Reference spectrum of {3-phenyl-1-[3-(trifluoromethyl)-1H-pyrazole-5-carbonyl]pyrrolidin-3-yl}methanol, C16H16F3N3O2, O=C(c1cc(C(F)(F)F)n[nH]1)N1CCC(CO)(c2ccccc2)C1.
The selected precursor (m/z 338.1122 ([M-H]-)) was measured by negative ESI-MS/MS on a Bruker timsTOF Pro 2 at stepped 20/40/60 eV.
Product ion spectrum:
# mz	intensity	annotation
65.0137	6	C3HN2-
135.0175	33	C4H2F3N2-
162.0035	2	C5HF3N2O-
178.0235	9	C5H3F3N3O-
308.1020	92	C15H13F3N3O-
338.1117	100	C16H15F3N3O2-
Ion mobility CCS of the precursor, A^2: 184.6
